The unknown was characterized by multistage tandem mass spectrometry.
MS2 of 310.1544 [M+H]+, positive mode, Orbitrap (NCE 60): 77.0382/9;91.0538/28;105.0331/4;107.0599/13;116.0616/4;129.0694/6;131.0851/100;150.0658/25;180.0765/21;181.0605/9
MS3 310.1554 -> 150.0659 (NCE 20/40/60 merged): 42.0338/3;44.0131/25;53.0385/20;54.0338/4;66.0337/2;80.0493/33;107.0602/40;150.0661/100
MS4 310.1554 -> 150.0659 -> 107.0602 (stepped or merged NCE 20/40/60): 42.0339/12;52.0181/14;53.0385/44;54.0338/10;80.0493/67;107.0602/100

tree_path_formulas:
C18H20N3O2+ -(C11H12O)-> C7H8N3O+ -(CHNO)-> C6H7N2+
Q: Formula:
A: C18H19N3O2
Q: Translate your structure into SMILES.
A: O=C(NC1CCCc2ccccc21)c1cc2c(nn1)CCOC2
